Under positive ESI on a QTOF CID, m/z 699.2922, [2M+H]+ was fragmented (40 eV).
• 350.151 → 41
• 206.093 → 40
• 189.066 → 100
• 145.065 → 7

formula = C20H19N3O3
precursor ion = C40H39N6O6+
smiles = N(CCc1cc2ccccc2o1)C(=O)c1ccc(N2CCNC2=O)cc1
